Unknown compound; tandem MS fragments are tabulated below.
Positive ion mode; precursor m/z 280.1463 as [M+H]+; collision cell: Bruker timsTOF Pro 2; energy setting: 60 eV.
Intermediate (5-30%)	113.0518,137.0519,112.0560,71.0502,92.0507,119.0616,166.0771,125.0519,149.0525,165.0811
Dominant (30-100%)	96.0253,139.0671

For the [M+H]+ case the neutral comes to 280.1463 - 1.0073 = 279.1390 Da.
My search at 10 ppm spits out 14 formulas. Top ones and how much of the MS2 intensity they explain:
C14H18FN3O2 +2.6 ppm, 100%
C7H15F2N9O +8.1 ppm, 89%
C9H21N5O3S +9.0 ppm, 87%
Fragment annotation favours C14H18FN3O2, with a +2.6 ppm error and RDBE of 7.
Here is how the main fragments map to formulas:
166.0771 C8H9FN3+, loss of C6H10O2
139.0671 C7H8FN2+, loss of C7H11NO2
137.0519 C7H6FN2+, loss of C7H13NO2
125.0519 C6H6FN2+, loss of C8H13NO2
113.0518 C5H6FN2+, loss of C9H13NO2
96.0253 C5H3FN+, loss of C9H16N2O2
71.0502 C4H7O+, loss of C10H12FN3O
Substructures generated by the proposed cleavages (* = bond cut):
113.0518 *N(*)c1cccc(F)n1
96.0253 *c1cccc(F)n1
71.0502 *C1CCCO1
Answer: C14H18FN3O2, O=C(C1CCCO1)N1CCN(c2cccc(F)n2)CC1
